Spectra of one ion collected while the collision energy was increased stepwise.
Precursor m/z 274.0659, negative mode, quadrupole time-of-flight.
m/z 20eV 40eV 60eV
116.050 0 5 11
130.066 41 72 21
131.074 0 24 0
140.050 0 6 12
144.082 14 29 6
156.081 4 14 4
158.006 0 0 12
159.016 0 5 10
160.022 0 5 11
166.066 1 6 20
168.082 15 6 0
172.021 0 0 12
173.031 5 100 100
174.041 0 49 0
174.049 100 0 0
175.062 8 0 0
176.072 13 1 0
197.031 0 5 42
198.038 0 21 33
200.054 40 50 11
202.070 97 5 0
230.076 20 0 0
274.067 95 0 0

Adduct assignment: [M-H]-
Give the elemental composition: C13H13N3O2S
What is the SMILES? O=C(O)c1cccc2c1CCCN2Cc1cnns1
Record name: 1-[(1,2,3-thiadiazol-5-yl)methyl]-1,2,3,4-tetrahydroquinoline-5-carboxylic acid
